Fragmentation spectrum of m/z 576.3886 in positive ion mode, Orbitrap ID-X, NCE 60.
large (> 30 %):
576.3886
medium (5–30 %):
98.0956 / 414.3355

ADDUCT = [M+H]+
NEUTRAL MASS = 575.3822
FORMULA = C33H53NO7
PRECURSOR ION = C33H54NO7+
FRAGMENTS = 414.3355 C27H44NO2+
GROUPS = ketone, alcohol, tertiary amine, glycoside, piperidine
SMILES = CC1CCC2C(C)C3CCC4C(CC5C4CC(=O)C4CCC(OC6OC(CO)C(O)C(O)C6O)CC45C)C3CN2C1
NAME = 6-oxocevan-2-yl hexopyranoside
